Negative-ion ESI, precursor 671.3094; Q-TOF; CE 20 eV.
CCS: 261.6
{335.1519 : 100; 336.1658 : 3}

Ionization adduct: [2M-H]-
Monoisotopic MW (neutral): 336.1586
Molecular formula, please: C19H20N4O2
